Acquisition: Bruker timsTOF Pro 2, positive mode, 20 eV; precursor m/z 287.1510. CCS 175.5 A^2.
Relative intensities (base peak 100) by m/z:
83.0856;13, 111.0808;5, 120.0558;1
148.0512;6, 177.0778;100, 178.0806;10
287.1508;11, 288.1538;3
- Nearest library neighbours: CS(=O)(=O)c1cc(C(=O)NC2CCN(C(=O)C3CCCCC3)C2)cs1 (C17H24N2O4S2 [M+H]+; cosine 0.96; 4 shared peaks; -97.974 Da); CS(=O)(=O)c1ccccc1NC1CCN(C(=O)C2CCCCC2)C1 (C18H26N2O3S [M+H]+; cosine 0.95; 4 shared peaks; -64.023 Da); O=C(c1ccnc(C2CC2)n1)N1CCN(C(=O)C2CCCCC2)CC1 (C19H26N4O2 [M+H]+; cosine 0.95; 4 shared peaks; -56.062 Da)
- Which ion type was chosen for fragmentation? [M+H]+
- Candidate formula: C15H18N4O2
- Notes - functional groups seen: amide; pyridine
- 2D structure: CC1(C)CC(C(=O)NCc2nc(-c3ccccn3)no2)C1
- Library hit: 3,3-dimethyl-N-{[3-(pyridin-2-yl)-1,2,4-oxadiazol-5-yl]methyl}cyclobutane-1-carboxamide
